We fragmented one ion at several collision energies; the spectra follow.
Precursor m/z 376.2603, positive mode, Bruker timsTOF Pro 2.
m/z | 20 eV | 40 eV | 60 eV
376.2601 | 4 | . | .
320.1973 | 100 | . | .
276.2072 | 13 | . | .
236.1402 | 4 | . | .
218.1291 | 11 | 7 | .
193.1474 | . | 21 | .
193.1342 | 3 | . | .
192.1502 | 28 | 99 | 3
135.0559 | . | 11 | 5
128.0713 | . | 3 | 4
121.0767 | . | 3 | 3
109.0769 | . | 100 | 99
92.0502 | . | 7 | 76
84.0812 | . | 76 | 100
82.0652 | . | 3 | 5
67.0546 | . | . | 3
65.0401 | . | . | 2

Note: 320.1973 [C17H26N3O3+] is the top peak at low CE, replaced by 84.0812 [C5H10N+] once the energy is high.
ADDUCT: [M+H]+
FRAGMENTS: 320.1973 C17H26N3O3+, 276.2072 C16H26N3O+, 218.1291 C12H16N3O+, 192.1502 C11H18N3+, 135.0559 C7H7N2O+, 109.0769 C6H9N2+, 92.0502 C6H6N+, 84.0812 C5H10N+
FORMULA: C21H33N3O3
SMILES: N1(C(=O)OC(C)(C)C)CCC(N(Cc2ccccn2)C(=O)CC(C)C)CC1
